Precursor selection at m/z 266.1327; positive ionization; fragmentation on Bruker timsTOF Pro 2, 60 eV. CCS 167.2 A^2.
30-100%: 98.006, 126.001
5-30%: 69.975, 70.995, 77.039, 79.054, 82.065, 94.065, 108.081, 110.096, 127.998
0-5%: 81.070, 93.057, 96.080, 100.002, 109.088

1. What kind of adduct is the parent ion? [M+H]+
2. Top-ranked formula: C13H19N3OS
3. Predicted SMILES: Cc1cc(C(=O)N2CC3CCN(C)CC3C2)ns1
4. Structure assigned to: rac-3-[(3aR,7aR)-5-methyl-octahydro-1H-pyrrolo[3,4-c]pyridine-2-carbonyl]-5-methyl-1,2-thiazole
